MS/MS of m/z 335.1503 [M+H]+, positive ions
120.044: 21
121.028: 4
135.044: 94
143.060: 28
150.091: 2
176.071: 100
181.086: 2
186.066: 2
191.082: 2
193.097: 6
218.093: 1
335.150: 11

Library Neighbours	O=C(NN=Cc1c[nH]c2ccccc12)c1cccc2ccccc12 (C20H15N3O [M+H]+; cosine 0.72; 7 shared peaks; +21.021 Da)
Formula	C19H18N4O2
Precursor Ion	C19H19N4O2+
Fragments	193.097 C10H13N2O2+, 176.071 C10H10NO2+, 143.060 C9H7N2+, 120.044 C7H6NO+
Smiles	CCC(=O)Nc1ccc(C(=O)NN=Cc2c[nH]c3ccccc23)cc1
Instrument	Orbitrap ID-X
Collision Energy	NCE 30
